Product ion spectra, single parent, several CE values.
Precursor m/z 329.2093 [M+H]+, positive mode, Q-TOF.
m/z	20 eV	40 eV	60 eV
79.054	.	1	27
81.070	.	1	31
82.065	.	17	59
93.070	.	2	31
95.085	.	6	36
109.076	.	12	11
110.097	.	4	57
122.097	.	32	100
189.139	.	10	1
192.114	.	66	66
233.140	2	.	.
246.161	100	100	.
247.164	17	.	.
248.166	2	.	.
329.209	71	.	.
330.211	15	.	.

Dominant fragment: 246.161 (C14H20N3O+) at low energy, 122.097 (C8H12N+) at high energy.
Fragments: 246.161 C14H20N3O+, 192.114 C10H14N3O+, 189.139 C12H17N2+, 122.097 C8H12N+, 110.097 C7H12N+, 109.076 C6H9N2+, 95.085 C7H11+, 93.070 C7H9+
Formula: C17H24N6O
Smiles: o1nc(CC2CC2)nc1C12CCCC1CN(Cc1ncnn1C)C2
